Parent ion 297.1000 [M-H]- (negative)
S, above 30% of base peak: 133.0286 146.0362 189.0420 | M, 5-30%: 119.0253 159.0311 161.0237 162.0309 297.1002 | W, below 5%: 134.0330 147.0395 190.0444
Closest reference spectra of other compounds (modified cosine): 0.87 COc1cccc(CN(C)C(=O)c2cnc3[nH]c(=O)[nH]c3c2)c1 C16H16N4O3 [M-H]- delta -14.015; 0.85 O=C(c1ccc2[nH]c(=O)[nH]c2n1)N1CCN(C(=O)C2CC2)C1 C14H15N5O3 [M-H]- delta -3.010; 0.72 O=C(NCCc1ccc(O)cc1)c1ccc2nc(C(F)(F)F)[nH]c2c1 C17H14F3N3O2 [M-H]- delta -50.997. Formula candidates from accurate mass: C9H20Cl2N6O (-1.0 ppm), C15H14N4O3 (+2.3 ppm), C10H20F2N4S2 (-8.3 ppm); 38 CHNOPSFCl formulas within 10 ppm. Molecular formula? C15H14N4O3. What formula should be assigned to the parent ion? C15H13N4O3-. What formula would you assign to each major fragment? 189.0420 C8H5N4O2-; 162.0309 C7H4N3O2-; 159.0311 C7H3N4O-; 146.0362 C7H4N3O-; 133.0286 C8H5O2-; 119.0253 C6H3N2O-. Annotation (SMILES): O=C(c1cnc2[nH]c(=O)[nH]c2c1)N1CC(Cc2ccoc2)C1. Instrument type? Bruker timsTOF Pro 2. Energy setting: 40 eV. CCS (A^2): 178.4.
